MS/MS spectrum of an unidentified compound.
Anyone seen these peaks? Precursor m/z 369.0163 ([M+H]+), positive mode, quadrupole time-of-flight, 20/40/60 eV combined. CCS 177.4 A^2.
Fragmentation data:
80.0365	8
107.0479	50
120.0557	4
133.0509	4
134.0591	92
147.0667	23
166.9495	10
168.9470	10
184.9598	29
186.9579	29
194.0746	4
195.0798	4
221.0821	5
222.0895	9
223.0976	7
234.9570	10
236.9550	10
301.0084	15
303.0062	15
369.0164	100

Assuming [M+H]+, what neutral mass results? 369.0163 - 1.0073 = 368.0090 Da.
Elemental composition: C14H11BrF2N4O, +1.6 ppm, RDBE 10.
What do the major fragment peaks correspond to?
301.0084 C13H10BrN4+, loss of CH2F2O
184.9598 C7H6BrO+, loss of C7H6F2N4
166.9495 C7H4Br+, loss of C7H8F2N4O
147.0667 C7H7N4+, loss of C7H5BrF2O
107.0479 C7H7O+, loss of C7H5BrF2N4; hydroxybenzyl
Best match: FC(F)Oc1ccc(CNc2cnc3[nH]ncc3c2)cc1Br [C14H11BrF2N4O]
